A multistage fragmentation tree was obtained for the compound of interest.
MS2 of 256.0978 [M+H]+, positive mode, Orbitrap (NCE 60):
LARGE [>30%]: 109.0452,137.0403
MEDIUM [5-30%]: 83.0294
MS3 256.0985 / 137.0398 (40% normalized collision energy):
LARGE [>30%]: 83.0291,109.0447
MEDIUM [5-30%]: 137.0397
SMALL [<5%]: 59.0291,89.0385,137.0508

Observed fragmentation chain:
C12H15FNO4+, minus C4H9NO3 gives C8H6FO+
1. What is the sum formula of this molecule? C12H14FNO4
2. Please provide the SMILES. C(NC(=O)c1cc(C)ccc1F)C(C)(O)C(=O)O
